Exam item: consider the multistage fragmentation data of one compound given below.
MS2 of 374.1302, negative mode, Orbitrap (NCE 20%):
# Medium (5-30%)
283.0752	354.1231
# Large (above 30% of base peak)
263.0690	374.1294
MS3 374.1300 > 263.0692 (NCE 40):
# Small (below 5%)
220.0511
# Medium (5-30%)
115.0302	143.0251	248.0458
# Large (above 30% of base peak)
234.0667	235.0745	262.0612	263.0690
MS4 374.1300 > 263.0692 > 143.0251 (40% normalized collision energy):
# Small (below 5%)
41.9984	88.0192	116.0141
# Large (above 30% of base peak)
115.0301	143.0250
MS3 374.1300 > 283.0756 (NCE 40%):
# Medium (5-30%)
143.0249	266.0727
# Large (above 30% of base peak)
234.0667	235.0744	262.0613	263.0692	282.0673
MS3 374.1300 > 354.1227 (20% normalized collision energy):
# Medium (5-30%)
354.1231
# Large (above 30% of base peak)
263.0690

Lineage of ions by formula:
C22H17FN3O2- -(C7H8F)-> C15H9N3O2- -(C7H6NO)-> C8H3N2O-
C22H17FN3O2- -(FH)-> C22H16N3O2-
Adduct	[M-H]-
Formula	C22H18FN3O2
Class	Organoheterocyclic compounds > Diazanaphthalenes > Benzodiazines
Smiles	Cc1cc(F)c(Nc2ncnc3cc(OCc4ccccc4)ccc23)cc1O
